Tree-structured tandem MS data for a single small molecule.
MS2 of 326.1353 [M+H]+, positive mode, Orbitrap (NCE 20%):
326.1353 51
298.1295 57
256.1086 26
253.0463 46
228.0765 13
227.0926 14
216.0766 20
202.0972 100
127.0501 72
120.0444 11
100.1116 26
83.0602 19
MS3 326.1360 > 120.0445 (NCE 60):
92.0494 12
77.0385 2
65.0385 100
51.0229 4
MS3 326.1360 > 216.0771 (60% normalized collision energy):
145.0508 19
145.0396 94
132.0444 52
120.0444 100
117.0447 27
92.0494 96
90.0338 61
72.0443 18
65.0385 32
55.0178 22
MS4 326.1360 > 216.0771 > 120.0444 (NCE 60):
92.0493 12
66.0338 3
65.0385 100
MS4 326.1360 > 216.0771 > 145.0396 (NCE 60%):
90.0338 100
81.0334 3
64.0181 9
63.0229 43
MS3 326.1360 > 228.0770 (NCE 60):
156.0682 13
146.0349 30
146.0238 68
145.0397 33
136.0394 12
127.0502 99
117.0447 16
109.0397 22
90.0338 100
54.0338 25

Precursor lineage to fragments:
C15H16N7O2+ -(C8H10N6O)-> C7H6NO+
C15H16N7O2+ -(C4H6N4)-> C11H10N3O2+ -(C4H4N2O)-> C7H6NO+
C15H16N7O2+ -(C3H6N4)-> C12H10N3O2+
Which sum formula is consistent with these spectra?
C15H15N7O2
Structure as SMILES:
Cn1ccnc1C(=O)c1ccc(NC(=O)CCn2cnnn2)cc1
